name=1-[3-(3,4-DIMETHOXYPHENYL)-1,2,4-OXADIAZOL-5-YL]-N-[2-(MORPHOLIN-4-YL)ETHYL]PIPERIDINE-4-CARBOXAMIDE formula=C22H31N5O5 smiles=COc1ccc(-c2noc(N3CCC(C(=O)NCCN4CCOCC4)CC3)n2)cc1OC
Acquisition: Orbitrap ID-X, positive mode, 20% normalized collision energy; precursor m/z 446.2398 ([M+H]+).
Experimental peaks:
114.0911 : 100 C6H12NO+
181.0970 : 11 C9H13N2O2+
224.1758 : 5 C12H22N3O+
268.1655 : 3
359.1707 : 2 C18H23N4O4+
446.2390 : 48 C22H32N5O5+
